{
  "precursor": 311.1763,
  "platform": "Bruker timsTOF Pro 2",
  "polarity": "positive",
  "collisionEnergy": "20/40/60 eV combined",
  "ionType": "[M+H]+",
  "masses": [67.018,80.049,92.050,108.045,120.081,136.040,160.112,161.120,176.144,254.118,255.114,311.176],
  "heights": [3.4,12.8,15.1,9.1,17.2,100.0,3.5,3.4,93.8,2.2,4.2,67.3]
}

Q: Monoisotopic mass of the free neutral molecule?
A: 310.1681
Q: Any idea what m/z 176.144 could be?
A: C12H18N+
Q: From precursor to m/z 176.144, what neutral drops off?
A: C7H5NO2
Q: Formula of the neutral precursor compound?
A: C19H22N2O2
Q: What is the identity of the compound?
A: 5-(5-tert-butyl-2,3-dihydro-1H-indole-1-carbonyl)-2-methyl-1,4-dihydropyridin-4-one
Q: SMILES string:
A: Cc1cc(=O)c(C(=O)N2CCc3cc(C(C)(C)C)ccc32)c[nH]1
